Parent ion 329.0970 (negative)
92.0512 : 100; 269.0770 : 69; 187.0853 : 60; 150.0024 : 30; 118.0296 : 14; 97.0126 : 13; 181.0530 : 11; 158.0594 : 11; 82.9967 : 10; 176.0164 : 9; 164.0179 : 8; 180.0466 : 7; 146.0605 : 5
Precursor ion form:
[M-H]-
Possible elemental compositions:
C17H18N2O3S (+1.4 ppm), C15H23O4PS (-3.6 ppm), C18H11FN6 (+4.1 ppm), C11H23ClN2O5S (+8.0 ppm); 72 CHNOPSFCl formulas within 10 ppm
Deduce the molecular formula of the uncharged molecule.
C17H18N2O3S
How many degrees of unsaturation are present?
10
Q: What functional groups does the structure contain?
carboxylic acid, lactam, tertiary amine, benzene ring, thiophene
Compound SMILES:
CN(Cc1ccsc1C(=O)O)C1CCN(c2ccccc2)C1=O
Instrument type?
Bruker timsTOF Pro 2
CE:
40 eV
Collision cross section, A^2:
180.4
